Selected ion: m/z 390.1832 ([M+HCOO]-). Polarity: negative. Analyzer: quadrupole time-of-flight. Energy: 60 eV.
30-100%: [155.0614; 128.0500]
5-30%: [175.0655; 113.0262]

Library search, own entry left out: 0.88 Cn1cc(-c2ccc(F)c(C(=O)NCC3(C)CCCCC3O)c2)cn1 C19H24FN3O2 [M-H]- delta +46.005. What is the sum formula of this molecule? C19H24FN3O2. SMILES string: Cn1cc(-c2ccc(F)c(C(=O)NCCC3CCCCC3O)c2)cn1. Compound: rac-2-fluoro-N-{2-[(1R,2R)-2-hydroxycyclohexyl]ethyl}-5-(1-methyl-1H-pyrazol-4-yl)benzamide.
